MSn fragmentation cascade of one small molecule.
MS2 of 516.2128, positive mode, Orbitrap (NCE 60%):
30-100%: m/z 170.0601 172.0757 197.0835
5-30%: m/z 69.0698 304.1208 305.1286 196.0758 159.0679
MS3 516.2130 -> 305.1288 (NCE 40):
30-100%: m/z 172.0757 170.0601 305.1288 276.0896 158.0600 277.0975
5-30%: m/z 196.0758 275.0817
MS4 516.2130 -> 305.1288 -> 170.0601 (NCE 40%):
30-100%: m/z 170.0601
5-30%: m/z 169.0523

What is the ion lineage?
C29H30N3O6+ -(C10H13NO4)-> C19H17N2O2+ -(C8H9NO)-> C11H8NO+
- Ion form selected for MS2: [M]+
- Chemical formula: C29H30N3O6+
- Structural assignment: C1CC(=O)N(OC(=O)CCCCC[n+]2c(C=CC=C3Oc4ccccc4N3CC)oc3ccccc32)C1=O
- Name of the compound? CY2-SE
